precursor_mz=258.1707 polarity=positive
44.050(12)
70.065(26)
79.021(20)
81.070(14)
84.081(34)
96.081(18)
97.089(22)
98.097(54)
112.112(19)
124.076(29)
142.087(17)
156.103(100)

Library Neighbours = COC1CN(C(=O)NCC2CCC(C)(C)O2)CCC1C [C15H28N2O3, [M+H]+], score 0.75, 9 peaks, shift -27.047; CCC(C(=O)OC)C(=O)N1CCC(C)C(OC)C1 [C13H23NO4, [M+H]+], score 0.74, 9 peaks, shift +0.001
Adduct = [M+H]+
Formula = C13H23NO4
Fragments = 156.103 C8H14NO2+, 98.097 C6H12N+, 84.081 C5H10N+
Smiles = COC(=O)C1(C)CCCN(C(=O)OC(C)(C)C)C1
Instrument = Orbitrap ID-X
Collision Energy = 60% (normalized)
